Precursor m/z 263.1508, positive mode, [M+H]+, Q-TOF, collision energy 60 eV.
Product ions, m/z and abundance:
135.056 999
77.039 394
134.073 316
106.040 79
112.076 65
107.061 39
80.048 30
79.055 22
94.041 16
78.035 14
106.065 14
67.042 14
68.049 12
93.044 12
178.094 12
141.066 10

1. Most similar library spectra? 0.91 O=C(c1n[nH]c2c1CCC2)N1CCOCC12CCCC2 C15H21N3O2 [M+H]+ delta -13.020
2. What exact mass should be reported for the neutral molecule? 262.1430
3. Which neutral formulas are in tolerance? C13H18N4O2 (+2.1 ppm), C10H19FN4O3 (-2.3 ppm), C11H23N2O3P (-4.2 ppm), C8H19ClN8 (+5.4 ppm), C12H22O6 (+7.2 ppm); 8 CHNOPSFCl formulas within 10 ppm
4. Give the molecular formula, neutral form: C13H18N4O2
5. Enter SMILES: CC1(C)C(=O)NCCN1C(=O)c1n[nH]c2c1CCC2
